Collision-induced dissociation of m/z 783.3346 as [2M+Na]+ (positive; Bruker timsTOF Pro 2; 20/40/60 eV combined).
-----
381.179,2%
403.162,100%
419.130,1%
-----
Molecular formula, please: C20H23F3N2O2.
